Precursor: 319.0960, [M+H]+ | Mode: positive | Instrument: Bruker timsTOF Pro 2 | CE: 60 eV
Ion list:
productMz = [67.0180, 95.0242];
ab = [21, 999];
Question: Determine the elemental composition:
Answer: C15H15ClN4O2
Question: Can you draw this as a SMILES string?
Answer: COc1c(Cl)cccc1-c1noc(-c2ccnn2C(C)C)n1
